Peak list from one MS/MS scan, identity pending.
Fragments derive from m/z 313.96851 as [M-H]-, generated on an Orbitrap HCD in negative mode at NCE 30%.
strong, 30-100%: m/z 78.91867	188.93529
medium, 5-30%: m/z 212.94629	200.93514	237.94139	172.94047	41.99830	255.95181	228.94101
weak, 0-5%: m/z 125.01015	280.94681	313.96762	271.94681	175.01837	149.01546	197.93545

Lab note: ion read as [M-H]-, so M = 313.96851 + 1.0073 = 314.9758 Da.
Allowing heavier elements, C9H7BrFN5O2 fits at -2.9 ppm (RDBE 8).
Formulas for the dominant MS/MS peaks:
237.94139 C8H2BrFN3-, loss of CH4N2O2
228.94101 C7H3BrFN2O-, loss of C2H3N3O
212.94629 C7H3BrFN2-, loss of C2H3N3O2
172.94047 C6H3BrF-, loss of C3H3N5O2
78.91867 Br-, loss of C9H6FN5O2; bromide
41.99830 CNO-, loss of C8H6BrFN4O
Bond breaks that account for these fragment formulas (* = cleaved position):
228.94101 *C(=Nc1ccc(F)c(Br)c1)NO
212.94629 *NC(*)=Nc1ccc(F)c(Br)c1
172.94047 *c1ccc(F)c(Br)c1
Confirmed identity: IDO-IN-1, C9H7BrFN5O2, Nc1nonc1C(=Nc1ccc(F)c(Br)c1)NO
